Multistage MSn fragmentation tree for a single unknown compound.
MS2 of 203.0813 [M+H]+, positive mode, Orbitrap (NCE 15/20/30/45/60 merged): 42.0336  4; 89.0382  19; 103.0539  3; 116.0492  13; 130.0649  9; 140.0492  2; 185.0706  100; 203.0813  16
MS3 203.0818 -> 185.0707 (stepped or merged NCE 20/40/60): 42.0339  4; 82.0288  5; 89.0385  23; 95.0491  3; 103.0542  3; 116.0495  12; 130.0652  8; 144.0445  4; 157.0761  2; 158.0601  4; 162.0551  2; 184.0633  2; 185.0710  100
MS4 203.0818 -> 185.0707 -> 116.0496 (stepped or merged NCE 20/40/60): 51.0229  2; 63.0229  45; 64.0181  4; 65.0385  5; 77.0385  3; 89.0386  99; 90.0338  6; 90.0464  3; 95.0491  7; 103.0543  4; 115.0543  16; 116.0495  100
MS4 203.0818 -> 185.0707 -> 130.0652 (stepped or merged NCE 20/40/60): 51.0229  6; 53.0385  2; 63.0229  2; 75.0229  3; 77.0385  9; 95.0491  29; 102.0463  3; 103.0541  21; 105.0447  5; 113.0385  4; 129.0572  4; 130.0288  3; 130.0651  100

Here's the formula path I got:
C11H11N2O2+ -(H2O)-> C11H9N2O+ -(C2HNO)-> C9H8N+
Which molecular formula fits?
C11H10N2O2
In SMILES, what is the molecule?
Cc1ccn(-c2ccccc2C(=O)O)n1
